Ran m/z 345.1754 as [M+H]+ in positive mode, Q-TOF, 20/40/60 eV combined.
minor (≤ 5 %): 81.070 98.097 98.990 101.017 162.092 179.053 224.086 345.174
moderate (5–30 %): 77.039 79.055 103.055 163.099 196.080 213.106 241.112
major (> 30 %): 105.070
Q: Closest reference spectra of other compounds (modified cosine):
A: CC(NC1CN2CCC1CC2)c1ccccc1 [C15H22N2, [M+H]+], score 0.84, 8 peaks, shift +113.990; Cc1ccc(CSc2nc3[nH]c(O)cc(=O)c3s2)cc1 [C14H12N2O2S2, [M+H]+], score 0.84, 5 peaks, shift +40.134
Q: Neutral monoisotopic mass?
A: 344.1671
Q: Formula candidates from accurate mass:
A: C18H24N4OS (+3.0 ppm), C14H30ClFN2O2S (-5.6 ppm), C22H26ClF (-7.5 ppm), C12H29N2O7P (-9.0 ppm); 49 CHNOPSFCl formulas within 10 ppm
Q: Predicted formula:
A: C18H24N4OS
Q: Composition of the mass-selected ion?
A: C18H25N4OS+
Q: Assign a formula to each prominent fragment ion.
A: 241.112 C10H17N4OS+; 105.070 C8H9+; 79.055 C6H7+
Q: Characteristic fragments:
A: 77.039 = phenyl
Q: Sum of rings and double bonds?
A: 9
Q: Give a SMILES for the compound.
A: c1(C)nnsc1C(=O)NCC1(NC(C)c2ccccc2)CCCC1
Q: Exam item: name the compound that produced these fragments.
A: 4-methyl-N-({1-[(1-phenylethyl)amino]cyclopentyl}methyl)-1,2,3-thiadiazole-5-carboxamide
